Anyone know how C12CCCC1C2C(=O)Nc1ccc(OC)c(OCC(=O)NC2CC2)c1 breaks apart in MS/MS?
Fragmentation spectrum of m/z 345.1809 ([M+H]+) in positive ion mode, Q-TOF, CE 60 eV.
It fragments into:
| m/z | intensity | label |
| --- | --- | --- |
| 137.048 | 100.0 | C7H7NO2+ |
| 81.070 | 92.0 | C6H9+ |
| 117.045 | 71.3 |  |
| 79.054 | 64.5 | C6H7+ |
| 109.065 | 53.3 | C7H9O+ |
| 124.040 | 46.5 |  |
| 90.034 | 20.4 | C6H4N+ |
| 77.039 | 16.3 | C6H5+ |
| 96.045 | 15.2 | C5H6NO+ |
| 108.045 | 13.8 | C6H6NO+ |
| 80.050 | 9.3 | C5H6N+ |
| 145.040 | 8.7 | C8H5N2O+ |
| 109.052 | 7.9 | C6H7NO+ |
| 139.062 | 7.7 | C7H9NO2+ |
| 92.050 | 6.8 | C6H6N+ |
| 136.039 | 6.2 | C7H6NO2+ |
| 122.060 | 5.2 | C7H8NO+ |
| 93.057 | 4.6 | C6H7N+ |
| 124.076 | 4.4 | C7H10NO+ |
| 152.071 | 4.3 | C8H10NO2+ |
Ion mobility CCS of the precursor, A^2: 186.8
